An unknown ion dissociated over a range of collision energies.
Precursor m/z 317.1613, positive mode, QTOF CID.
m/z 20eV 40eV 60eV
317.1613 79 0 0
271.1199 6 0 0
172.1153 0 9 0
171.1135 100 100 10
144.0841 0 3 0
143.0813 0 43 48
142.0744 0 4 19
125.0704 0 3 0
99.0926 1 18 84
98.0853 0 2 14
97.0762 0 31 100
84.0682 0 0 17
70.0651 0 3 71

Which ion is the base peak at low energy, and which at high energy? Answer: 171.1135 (C8H15N2O2+) and 97.0762 (C5H9N2+), respectively.
What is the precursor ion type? [M+H]+. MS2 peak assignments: 171.1135 C8H15N2O2+, 143.0813 C6H11N2O2+, 142.0744 C6H10N2O2+, 99.0926 C5H11N2+, 98.0853 C5H10N2+, 97.0762 C5H9N2+, 84.0682 C4H8N2+, 70.0651 C4H8N+. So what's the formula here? C16H20N4O3. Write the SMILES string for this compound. CCOC(=O)N1CCN(Cc2nc3ccccc3c(=O)[nH]2)CC1.
